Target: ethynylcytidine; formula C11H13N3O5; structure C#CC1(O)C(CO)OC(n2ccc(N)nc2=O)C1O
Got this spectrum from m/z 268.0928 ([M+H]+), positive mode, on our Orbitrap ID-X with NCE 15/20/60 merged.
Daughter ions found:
tall, 30-100%: 112.0502 [C4H6N3O+] | medium, 5-30%: 95.0237 [C4H3N2O+] | short, 0-5%: 69.0444 [C3H5N2+]
